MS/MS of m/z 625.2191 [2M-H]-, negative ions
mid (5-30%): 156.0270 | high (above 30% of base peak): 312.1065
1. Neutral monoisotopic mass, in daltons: 313.1126
2. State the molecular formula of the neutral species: C15H17F2NO4
3. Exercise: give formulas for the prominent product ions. 156.0270 C7H4F2NO-
4. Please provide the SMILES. O=C(NCC(C(=O)O)C1CCOCC1)c1cc(F)cc(F)c1
5. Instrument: Bruker timsTOF Pro 2
6. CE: stepped 20/40/60 eV
7. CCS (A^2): 234.3
